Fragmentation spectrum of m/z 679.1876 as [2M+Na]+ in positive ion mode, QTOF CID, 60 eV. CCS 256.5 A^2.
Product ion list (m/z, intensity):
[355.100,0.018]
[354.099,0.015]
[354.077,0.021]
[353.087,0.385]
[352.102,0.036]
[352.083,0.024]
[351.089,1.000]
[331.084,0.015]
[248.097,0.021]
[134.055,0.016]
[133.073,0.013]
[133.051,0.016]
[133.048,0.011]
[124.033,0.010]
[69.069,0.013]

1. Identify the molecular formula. C15H18ClFN2O3
2. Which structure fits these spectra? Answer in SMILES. CN1CCOC2CN(C(=O)COc3ccc(F)cc3Cl)CC21
